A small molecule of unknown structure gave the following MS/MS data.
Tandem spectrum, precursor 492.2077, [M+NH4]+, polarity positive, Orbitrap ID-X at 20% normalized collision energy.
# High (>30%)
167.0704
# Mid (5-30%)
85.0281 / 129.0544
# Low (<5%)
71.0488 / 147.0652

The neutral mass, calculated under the [M+NH4]+ assumption, is 492.2077 - 18.0338 = 474.1739 Da.
For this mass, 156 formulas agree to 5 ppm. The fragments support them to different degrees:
C17H26F4N4O7 +0.2 ppm, 100%
C24H33Cl2FO4 -0.3 ppm, 100%
C21H30O12 +0.3 ppm, 100%
C16H27N8O7P -0.3 ppm, 100%
Fragment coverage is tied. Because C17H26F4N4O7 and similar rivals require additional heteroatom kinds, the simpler C21H30O12 is chosen (+0.3 ppm; RDBE 7).
Fragment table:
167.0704 C9H11O3+, loss of C12H23NO9
147.0652 C6H11O4+, loss of C15H23NO8
129.0544 C6H9O3+, loss of C15H25NO9
85.0281 C4H5O2+, loss of C17H29NO10
Identified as COc1cc(C(C)=O)ccc1OC1OC(COC2OC(C)C(O)C(O)C2O)C(O)C(O)C1O (molecular formula C21H30O12).
Assigned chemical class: Carbohydrates and carbohydrate conjugates
